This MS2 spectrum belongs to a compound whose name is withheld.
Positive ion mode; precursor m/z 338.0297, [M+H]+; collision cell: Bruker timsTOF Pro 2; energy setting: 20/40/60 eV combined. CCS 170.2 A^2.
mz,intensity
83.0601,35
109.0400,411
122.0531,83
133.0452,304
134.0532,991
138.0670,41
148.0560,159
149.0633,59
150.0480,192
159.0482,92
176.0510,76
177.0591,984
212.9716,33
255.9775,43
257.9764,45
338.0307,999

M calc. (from [M+H]+): 338.0297 - 1.0073 = 337.0224 Da
The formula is C14H13BrFN3O (-0.5 ppm, RDBE 9).
Fragment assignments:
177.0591 C10H8FNO+, loss of C4H6BrN2
176.0510 C10H7FNO+, loss of C4H7BrN2
159.0482 C10H6FN+, loss of C4H8BrN2O
149.0633 C9H8FN+, loss of C5H6BrN2O
148.0560 C9H7FN+, loss of C5H7BrN2O
134.0532 C9H7F+, loss of C5H7BrN3O
133.0452 C9H6F+, loss of C5H8BrN3O
122.0531 C8H7F+, loss of C6H7BrN3O
109.0400 C5H5N2O+, loss of C9H9BrFN
Interpreted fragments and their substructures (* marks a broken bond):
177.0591 *C(=O)N1CCc2c(*)ccc(F)c2C1
176.0510 *C(=O)N1CCc2c(*)ccc(F)c2C1
149.0633 *c1ccc(F)c2c1CCN(*)C2
148.0560 *c1ccc(F)c2c1CCN(*)C2
Name: 5-bromo-8-fluoro-2-(1-methyl-1H-pyrazole-5-carbonyl)-1,2,3,4-tetrahydroisoquinoline; Formula: C14H13BrFN3O; SMILES: Cn1nccc1C(=O)N1CCc2c(Br)ccc(F)c2C1
